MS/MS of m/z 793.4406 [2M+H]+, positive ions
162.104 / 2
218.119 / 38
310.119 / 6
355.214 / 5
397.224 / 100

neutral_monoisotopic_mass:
396.2161
What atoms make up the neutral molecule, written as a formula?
C22H28N4O3
What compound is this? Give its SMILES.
Cc1nnc(C23CCC2CCN3C(=O)c2ccc(C(=O)NCC(C)(C)C)cc2)o1
Instrument:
Bruker timsTOF Pro 2
CE:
stepped 20/40/60 eV
Collision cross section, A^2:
287.9
